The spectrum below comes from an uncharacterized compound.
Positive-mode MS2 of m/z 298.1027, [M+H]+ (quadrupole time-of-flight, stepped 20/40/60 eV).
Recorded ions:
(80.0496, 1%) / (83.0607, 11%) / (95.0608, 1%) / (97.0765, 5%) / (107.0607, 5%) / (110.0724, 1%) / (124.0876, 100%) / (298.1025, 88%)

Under [M+H]+, neutral M equals 298.1027 - 1.0073 = 297.0954 Da.
Taking C13H16FN3O2S from the 34 candidates at 10 ppm (+2.3 ppm error, RDBE 7).
Product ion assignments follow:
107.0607 C6H7N2+, loss of C7H10FNO2S
97.0765 C5H9N2+, loss of C8H8FNO2S
These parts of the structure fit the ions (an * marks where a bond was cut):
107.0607 *c1c(C)c(C)nn1C
Everything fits 3-fluoro-4-methyl-N-(1,3,4-trimethyl-1H-pyrazol-5-yl)benzene-1-sulfonamide, C13H16FN3O2S, SMILES Cc1ccc(S(=O)(=O)Nc2c(C)c(C)nn2C)cc1F.
